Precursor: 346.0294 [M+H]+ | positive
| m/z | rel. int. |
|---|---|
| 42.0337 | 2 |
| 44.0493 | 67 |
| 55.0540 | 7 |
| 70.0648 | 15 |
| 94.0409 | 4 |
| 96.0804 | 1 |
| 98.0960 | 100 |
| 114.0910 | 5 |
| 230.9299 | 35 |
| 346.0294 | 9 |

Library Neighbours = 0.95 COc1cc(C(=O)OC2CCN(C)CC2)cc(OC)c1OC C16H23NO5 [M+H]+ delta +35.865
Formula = C13H16INO2
Smiles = CN1CCC(OC(=O)c2ccccc2I)CC1
Name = 1-methylpiperidin-4-yl 2-iodobenzoate
Instrument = Orbitrap ID-X
Collision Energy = NCE 45
